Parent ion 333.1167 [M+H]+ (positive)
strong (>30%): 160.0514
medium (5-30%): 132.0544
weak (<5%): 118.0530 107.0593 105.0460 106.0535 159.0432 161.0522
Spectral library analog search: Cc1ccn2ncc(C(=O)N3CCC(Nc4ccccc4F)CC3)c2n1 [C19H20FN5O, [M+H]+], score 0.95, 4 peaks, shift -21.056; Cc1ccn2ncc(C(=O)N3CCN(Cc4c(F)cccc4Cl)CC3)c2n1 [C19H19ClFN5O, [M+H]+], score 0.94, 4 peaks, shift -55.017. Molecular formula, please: C16H14F2N4O2. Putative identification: N-[2-(3,4-difluorophenoxy)ethyl]-2-methylpyrazolo[1,5-a]pyrimidine-3-carboxamide. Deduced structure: Cc1nn2cccnc2c1C(=O)NCCOc1ccc(F)c(F)c1. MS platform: Bruker timsTOF Pro 2. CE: 40 eV.
